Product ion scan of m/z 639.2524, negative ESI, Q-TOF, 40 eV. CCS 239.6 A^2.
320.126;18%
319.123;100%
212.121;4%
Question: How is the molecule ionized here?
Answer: [2M-H]-
Question: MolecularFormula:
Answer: C15H20N4O2S
Question: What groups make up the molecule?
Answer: aniline nitrogen, sulfonamide, benzene ring, piperidine, pyrazole
Question: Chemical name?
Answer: N-methyl-4-[3-(1H-pyrazol-5-yl)piperidin-1-yl]benzene-1-sulfonamide
Question: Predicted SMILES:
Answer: CNS(=O)(=O)c1ccc(N2CCCC(c3ccn[nH]3)C2)cc1
